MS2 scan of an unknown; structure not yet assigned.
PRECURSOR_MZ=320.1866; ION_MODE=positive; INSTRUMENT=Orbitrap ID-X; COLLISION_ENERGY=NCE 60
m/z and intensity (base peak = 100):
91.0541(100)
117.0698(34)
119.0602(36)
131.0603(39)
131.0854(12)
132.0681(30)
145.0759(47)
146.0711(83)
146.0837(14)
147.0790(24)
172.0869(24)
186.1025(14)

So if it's [M+H]+, the molecule itself is 320.1866 - 1.0073 = 319.1793 Da.
Exam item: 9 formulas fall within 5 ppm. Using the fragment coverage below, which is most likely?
C11H25N7O2S +0.9 ppm, 22%
C19H21N5 -1.2 ppm, 100%
C18H25NO4 +3.0 ppm, 32%
C16H27F2NOS +3.7 ppm, 22%
C16H22FN5O -4.7 ppm, 100%
Tied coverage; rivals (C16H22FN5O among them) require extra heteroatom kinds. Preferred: C19H21N5, -1.2 ppm, RDBE 12.
Key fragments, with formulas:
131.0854 C10H11+, loss of C9H11N5
117.0698 C9H9+, loss of C10H13N5
91.0541 C7H7+, loss of C12H15N5; benzyl/tropylium
The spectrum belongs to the C19H21N5 compound c1ccc(CC2CCN(c3nnnn3-c3ccccc3)CC2)cc1.
